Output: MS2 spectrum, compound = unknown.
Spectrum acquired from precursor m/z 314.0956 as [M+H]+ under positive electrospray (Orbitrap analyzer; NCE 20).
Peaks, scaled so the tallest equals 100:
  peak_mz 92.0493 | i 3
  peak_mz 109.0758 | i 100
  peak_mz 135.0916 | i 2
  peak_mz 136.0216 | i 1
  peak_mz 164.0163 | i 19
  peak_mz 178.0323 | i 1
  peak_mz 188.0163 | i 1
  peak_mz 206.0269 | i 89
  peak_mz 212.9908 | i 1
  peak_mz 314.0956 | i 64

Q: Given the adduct [M+H]+, what is the neutral mass? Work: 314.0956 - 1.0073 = 313.0883 Da.
The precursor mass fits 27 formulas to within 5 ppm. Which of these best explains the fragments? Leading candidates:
C16H15N3O2S -0.6 ppm, 99%
C10H14F3N3O5 -0.7 ppm, 99%
C13H16FN3O3S -4.2 ppm, 99%
NOTE: C16H15N3O2S and C10H14F3N3O5 tie on coverage -> reporting C16H15N3O2S (-0.6 ppm, RDBE 11)
Which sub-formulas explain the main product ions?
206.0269 C10H8NO2S+, loss of C6H8N2
164.0163 C8H6NOS+, loss of C8H10N2O
109.0758 C6H9N2+, loss of C10H7NO2S
It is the C16H15N3O2S compound drawn as O=C(CC1Sc2ccccc2NC1=O)NCc1cccnc1.
Mirror-image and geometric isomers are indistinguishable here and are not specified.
